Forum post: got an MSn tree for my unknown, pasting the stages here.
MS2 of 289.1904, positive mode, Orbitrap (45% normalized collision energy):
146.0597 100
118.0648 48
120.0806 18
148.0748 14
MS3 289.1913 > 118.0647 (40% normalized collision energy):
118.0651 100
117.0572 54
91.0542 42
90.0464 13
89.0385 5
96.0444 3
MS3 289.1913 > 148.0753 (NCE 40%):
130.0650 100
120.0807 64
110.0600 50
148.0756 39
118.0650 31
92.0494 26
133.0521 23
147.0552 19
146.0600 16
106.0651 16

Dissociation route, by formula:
C17H25N2O2+ -(C9H17NO2)-> C8H8N+
C17H25N2O2+ -(C8H15NO)-> C9H10NO+
Q: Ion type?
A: [M+H]+
Q: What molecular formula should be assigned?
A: C17H24N2O2
Q: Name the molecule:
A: [1-(2-cyclopropylpyridine-3-carbonyl)-3-propylpyrrolidin-3-yl]methanol
Q: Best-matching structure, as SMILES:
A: CCCC1(CO)CCN(C(=O)c2cccnc2C2CC2)C1
